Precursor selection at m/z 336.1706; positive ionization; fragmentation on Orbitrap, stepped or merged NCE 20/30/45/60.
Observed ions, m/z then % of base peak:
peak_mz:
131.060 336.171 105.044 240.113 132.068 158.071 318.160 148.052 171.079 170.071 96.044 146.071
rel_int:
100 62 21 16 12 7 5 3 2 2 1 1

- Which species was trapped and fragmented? [M+H]+
- Exact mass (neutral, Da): 335.1634
- Annotated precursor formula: C20H22N3O2+
- MS2 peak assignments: 318.160 C20H20N3O+; 240.113 C14H14N3O+; 148.052 C9H8O2+; 132.068 C8H8N2+; 131.060 C8H7N2+
- Peak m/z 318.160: C20H20N3O+
- Detected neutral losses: H2O (water) to 318.160
- Formula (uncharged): C20H21N3O2
- From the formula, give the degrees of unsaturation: 12
- functional_groups: amide, benzene ring, pyridine, imidazole
- Please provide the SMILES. O=C(Nc1cccc(OCc2cn3ccccc3n2)c1)C1CCCC1
